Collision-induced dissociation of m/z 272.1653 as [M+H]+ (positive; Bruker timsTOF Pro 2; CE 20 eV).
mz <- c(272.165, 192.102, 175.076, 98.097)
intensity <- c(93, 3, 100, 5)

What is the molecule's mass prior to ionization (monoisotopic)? 271.1572
Predicted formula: C17H21NO2
Which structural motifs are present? amide; phenol; benzene ring
Exam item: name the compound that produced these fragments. N-({bicyclo[2.1.0]pentan-5-yl}methyl)-3-hydroxy-5,6,7,8-tetrahydronaphthalene-2-carboxamide
Elucidated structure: O=C(NCC1C2CCC21)c1cc2c(cc1O)CCCC2
